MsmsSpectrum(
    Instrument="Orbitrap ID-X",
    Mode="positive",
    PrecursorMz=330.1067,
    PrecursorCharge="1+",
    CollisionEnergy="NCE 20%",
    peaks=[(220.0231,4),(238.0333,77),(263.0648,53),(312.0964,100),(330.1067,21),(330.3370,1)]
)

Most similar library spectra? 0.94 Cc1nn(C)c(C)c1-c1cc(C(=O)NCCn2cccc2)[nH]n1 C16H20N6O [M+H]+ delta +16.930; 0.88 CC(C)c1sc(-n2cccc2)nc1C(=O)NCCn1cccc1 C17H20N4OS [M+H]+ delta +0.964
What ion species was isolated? [M+H]+
Formula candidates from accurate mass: C17H16FN3OS (-1.2 ppm), C10H16N7O4P (-2.2 ppm), C12H11N9O3 (+2.9 ppm), C10H13F2N9S (+3.5 ppm), C14H17F2N3O2S (-4.7 ppm); 32 CHNOPSFCl formulas within 5 ppm
So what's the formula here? C17H16FN3OS
Top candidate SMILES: Cc1nc(C(=O)NCCn2cccc2)c(-c2ccc(F)cc2)s1
